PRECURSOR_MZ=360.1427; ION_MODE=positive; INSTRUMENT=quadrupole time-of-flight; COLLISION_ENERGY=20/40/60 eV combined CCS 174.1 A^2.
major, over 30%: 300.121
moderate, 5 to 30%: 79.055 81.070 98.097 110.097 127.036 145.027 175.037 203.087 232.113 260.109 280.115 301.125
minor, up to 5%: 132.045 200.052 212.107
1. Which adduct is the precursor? [M+H]+
2. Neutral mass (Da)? 359.1344
3. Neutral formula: C17H20F3NO4
4. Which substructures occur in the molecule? ester; amide; methoxy; benzene ring; trifluoromethyl
5. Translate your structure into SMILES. C(=O)(OC)C1(NC(=O)COc2ccccc2C(F)(F)F)CCCCC1
6. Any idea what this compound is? methyl 1-{2-[2-(trifluoromethyl)phenoxy]acetamido}cyclohexane-1-carboxylate
